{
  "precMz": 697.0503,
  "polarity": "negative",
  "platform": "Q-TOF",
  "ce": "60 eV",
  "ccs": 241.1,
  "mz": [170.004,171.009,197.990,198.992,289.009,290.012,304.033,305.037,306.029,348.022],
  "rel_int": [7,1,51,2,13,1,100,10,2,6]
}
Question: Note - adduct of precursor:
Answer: [2M-H]-
Question: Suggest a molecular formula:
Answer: C12H15NO7S2
Question: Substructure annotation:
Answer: carboxylic acid, sulfone, methoxy, sulfonamide, benzene ring
Question: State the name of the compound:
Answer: 4-[(1,1-dioxo-1lambda6-thiomorpholin-4-yl)sulfonyl]-3-methoxybenzoic acid
Question: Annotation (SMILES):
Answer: COc1cc(C(=O)O)ccc1S(=O)(=O)N1CCS(=O)(=O)CC1
